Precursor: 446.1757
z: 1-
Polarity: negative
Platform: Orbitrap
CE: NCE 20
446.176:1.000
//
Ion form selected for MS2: [M-H]-. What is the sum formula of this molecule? C22H29N3O5S. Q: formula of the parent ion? C22H28N3O5S-.
